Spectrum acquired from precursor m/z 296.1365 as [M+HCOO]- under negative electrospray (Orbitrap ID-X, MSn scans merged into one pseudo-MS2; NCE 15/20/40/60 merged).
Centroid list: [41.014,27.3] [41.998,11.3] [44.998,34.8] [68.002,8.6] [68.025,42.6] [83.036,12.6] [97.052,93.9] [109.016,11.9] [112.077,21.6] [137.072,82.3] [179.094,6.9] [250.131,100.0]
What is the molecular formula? C11H17N5O2. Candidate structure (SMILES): CNC(=O)Cn1cnc(NC(=O)CCC2CC2)n1.
